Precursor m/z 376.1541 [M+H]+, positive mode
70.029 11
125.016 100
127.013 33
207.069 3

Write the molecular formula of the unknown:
C18H22ClN5O2
For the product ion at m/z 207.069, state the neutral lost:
C7H11N3O2
Which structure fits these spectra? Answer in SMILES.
CC(C)(C)n1cc(C(=O)N2CCN(Cc3ccc(Cl)cc3)C(=O)C2)nn1
Instrument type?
Bruker timsTOF Pro 2
Which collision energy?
40 eV
Collision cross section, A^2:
186.3
